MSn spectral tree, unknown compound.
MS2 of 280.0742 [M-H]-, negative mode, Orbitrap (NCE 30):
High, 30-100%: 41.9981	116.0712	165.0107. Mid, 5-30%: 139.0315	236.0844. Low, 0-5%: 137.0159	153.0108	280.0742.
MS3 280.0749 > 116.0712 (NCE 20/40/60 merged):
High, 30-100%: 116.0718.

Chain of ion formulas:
C14H15ClNO3- -(C9H5ClO)-> C5H10NO2-
Which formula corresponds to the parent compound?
C14H16ClNO3
Structure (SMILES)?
CC(C)C(NC(=O)C1Cc2ccc(Cl)cc21)C(=O)O
